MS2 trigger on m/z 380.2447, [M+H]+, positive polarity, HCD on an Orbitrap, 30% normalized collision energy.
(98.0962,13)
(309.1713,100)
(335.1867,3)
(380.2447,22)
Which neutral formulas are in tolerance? C22H29N5O (+0.6 ppm), C18H34FNO6 (+1.1 ppm), C21H34ClN3O (-4.3 ppm), C18H37NO5S (-4.8 ppm); 14 CHNOPSFCl formulas within 5 ppm
Predicted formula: C22H29N5O
Write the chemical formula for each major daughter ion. 335.1867 C20H23N4O+; 309.1713 C18H21N4O+; 98.0962 C6H12N+
Assigned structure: CCCCOc1ccc(-c2cc3c(N4CCN(CC)CC4)nccn3n2)cc1
Identified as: 1-[2-(4-BUTOXYPHENYL)PYRAZOLO[1,5-A]PYRAZIN-4-YL]-4-ETHYLPIPERAZINE
